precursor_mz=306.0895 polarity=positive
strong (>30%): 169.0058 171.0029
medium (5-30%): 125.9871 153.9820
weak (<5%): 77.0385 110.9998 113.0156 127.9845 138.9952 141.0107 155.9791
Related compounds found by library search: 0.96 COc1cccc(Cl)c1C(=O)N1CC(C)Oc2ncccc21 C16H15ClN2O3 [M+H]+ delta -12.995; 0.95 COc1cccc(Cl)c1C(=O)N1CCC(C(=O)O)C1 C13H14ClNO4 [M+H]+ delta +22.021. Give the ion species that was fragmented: [M+H]+. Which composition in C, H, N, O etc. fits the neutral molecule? C16H16ClNO3. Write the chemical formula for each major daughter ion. 169.0058 C8H6ClO2+; 153.9820 C7H3ClO2+; 125.9871 C6H3ClO+; 110.9998 C6H4Cl+; 77.0385 C6H5+. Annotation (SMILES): COc1cccc(Cl)c1C(=O)Nc1ccc(CCO)cc1. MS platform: Bruker timsTOF Pro 2. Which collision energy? 40 eV. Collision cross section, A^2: 170.4.
